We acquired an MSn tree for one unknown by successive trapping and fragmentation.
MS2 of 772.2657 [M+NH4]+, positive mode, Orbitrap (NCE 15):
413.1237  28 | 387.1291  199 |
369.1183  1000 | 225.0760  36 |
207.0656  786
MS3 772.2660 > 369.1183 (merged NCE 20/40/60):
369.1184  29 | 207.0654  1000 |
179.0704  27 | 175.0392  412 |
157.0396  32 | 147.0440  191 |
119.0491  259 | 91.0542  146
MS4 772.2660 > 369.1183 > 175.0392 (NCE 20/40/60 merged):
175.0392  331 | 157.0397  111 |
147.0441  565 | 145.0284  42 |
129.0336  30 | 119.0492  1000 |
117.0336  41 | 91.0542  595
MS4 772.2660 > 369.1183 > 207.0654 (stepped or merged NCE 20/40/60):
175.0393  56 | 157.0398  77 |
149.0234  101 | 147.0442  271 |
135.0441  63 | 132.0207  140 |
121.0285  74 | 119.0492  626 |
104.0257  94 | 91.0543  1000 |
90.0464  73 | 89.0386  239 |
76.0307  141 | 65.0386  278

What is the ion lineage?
C34H46NO19+ -(C17H25NO10)-> C17H21O9+ -(C7H14O6)-> C10H7O3+
C34H46NO19+ -(C17H25NO10)-> C17H21O9+ -(C6H10O5)-> C11H11O4+
{"formula": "C34H42O19", "smiles": "COc1cc(C=CC(=O)OCC2OC(OC3(CO)OC(CO)C(O)C3OC(=O)C=Cc3cc(OC)c(O)c(OC)c3)C(O)C(O)C2O)cc(OC)c1O", "name": "3',6-Disinapoylsucrose", "main_family": "Polygalaceae"}
